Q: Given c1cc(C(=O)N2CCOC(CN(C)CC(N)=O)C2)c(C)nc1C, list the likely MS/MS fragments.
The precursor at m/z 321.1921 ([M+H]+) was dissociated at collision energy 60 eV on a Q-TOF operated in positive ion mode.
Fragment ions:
{"ms2": [[77.0395,34],[79.0549,39],[106.0655,100],[121.0893,2],[134.0606,23]]}
